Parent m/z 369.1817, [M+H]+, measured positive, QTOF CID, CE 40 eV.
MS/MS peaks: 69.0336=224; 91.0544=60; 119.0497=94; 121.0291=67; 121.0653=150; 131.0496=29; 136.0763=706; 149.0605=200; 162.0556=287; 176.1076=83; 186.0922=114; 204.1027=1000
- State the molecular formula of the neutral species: C21H24N2O4
- SMILES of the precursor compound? CCOc1ccccc1C(=O)NC(C)c1ccc2c(c1)OC(CC)C(=O)N2
